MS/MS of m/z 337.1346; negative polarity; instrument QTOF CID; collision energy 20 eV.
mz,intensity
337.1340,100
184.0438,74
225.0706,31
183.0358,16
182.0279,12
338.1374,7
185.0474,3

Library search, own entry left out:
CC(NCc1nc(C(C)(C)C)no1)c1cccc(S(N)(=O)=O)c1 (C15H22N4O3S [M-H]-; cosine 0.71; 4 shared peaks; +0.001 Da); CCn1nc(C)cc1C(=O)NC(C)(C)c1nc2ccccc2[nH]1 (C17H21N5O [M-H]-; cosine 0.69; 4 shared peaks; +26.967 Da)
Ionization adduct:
[M-H]-
Based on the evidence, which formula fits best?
C15H22N4O3S
Molecular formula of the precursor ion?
C15H21N4O3S-
So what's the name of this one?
3-(1-{methyl[(3-propyl-1,2,4-oxadiazol-5-yl)methyl]amino}ethyl)benzene-1-sulfonamide
SMILES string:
CCCc1noc(CN(C)C(C)c2cccc(S(N)(=O)=O)c2)n1
